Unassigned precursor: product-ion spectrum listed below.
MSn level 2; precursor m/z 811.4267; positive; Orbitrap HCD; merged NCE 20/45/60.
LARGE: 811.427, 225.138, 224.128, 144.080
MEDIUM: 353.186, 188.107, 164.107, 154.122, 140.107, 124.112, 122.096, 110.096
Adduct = [M+H]+
Fragments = 225.138 C15H17N2+; 224.128 C12H18NO3+; 144.080 C10H10N+
Formula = C46H58N4O9
Groups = ester; alcohol; methoxy; tertiary amine; aniline nitrogen; benzene ring; indole
Smiles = CCC1(O)CC2CN(CCc3c([nH]c4ccccc34)C(C(=O)OC)(c3cc4c(cc3OC)N(C)C3C(O)(C(=O)OC)C(OC(C)=O)C5(CC)C=CCN6CCC43C65)C2)C1
Name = vinblastine
Main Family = Apocynaceae
